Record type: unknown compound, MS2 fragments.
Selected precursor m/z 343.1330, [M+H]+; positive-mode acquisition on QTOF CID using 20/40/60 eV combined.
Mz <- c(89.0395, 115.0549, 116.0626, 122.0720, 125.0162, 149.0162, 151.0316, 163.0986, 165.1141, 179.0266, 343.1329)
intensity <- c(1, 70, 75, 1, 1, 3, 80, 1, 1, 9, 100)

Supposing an [M+H]+ ion, M works out to 343.1330 - 1.0073 = 342.1257 Da.
The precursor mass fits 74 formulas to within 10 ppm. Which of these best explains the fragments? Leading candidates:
C13H16F2N6O3 +1.5 ppm, 100%
C16H18N6OS -1.6 ppm, 100%
C15H22N2O5S +2.3 ppm, 100%
C17H24Cl2N2O -2.5 ppm, 100%
C18H19ClN4O +2.9 ppm, 100%
C18H19ClN4O or C13H16F2N6O3? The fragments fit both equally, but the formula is C18H19ClN4O (+2.9 ppm, RDBE 11).
Annotated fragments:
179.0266 C10H8ClO+, loss of C8H12N4
151.0316 C9H8Cl+, loss of C9H12N4O
116.0626 C9H8+, loss of C9H12ClN4O
115.0549 C9H7+, loss of C9H13ClN4O
Which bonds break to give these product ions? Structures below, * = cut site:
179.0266 *C(=O)C1(c2cccc(Cl)c2)CC1
151.0316 *C1(c2cccc(Cl)c2)CC1
116.0626 *c1cccc(C2(*)CC2)c1
115.0549 *c1cccc(C2(*)CC2)c1
Taken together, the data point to O=C(N1CCN(c2cccnn2)CC1)C1(c2cccc(Cl)c2)CC1 (C18H19ClN4O).
